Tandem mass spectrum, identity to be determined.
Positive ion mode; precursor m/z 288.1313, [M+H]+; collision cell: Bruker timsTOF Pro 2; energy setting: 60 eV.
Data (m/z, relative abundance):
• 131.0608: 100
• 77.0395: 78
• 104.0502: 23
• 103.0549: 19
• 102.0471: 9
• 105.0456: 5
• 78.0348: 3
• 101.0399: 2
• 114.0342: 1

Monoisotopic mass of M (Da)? 287.1234. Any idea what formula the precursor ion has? C16H16F2N3+. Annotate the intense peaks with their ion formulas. 131.0608 C8H7N2+; 103.0549 C8H7+; 77.0395 C6H5+. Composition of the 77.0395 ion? C6H5+. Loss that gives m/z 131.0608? C8H9F2N. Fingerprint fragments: 77.0395 = phenyl. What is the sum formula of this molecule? C16H15F2N3. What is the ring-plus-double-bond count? 10. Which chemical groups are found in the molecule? secondary amine, benzene ring, pyrazole, aryl fluoride. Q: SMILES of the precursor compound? C(NCCc1cc(F)ccc1F)c1ccc2cn[nH]c2c1.
